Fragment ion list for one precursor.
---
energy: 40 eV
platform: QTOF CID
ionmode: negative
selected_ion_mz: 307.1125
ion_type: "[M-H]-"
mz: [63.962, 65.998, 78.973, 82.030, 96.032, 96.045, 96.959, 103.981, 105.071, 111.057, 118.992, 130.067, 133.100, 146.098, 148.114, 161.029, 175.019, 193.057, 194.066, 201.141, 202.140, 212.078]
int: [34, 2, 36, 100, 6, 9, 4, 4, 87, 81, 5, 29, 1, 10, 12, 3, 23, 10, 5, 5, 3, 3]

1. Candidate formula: C15H20N2O3S
2. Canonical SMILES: Cc1cc(CS(=O)(=O)NC(C)c2c(C)cccc2C)no1
